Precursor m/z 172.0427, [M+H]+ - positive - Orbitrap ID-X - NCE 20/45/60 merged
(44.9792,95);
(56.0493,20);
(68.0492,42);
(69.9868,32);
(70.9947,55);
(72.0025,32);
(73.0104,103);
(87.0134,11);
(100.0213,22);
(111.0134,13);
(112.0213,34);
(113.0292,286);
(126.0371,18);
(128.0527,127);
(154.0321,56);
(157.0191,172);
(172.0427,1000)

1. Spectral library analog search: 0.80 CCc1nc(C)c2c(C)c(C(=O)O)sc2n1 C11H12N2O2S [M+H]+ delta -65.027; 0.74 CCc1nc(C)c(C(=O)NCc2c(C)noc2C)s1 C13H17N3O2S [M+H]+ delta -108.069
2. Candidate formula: C7H9NO2S
3. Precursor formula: C7H10NO2S+
4. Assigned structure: CCc1nc(C)c(C(=O)O)s1
